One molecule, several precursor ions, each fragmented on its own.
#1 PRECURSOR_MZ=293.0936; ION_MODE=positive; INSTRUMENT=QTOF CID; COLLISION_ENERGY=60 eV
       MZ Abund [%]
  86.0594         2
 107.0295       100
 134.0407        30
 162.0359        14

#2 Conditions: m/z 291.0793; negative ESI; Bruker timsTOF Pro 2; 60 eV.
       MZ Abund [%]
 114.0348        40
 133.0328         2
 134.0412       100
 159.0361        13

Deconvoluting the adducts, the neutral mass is 292.0863 from 293.0936 as [M+H]+, 292.0866 from 291.0793 as [M-H]-.
{"formula": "C14H13FN2O4", "fragments": "from the [M-H]- precursor, 159.0361 C9H4FN2-, 134.0412 C8H5FN-, 114.0348 C8H4N-", "smiles": "O=C(O)C1CN(C(=O)c2cc3c(F)cccc3[nH]2)CCO1", "name": "4-(4-fluoro-1H-indole-2-carbonyl)morpholine-2-carboxylic acid"}
